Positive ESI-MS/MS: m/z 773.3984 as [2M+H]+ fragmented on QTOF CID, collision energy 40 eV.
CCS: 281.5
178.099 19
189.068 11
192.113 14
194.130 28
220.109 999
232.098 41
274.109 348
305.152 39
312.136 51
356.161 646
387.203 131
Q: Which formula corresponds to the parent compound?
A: C20H26N4O4
Q: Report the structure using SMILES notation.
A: C1CC(C(=O)Nc2ccc(OCC)c(OC)c2)C(c2cnn(C)c2)N(C)C1=O
Q: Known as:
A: N-(4-ethoxy-3-methoxyphenyl)-1-methyl-2-(1-methyl-1H-pyrazol-4-yl)-6-oxopiperidine-3-carboxamide
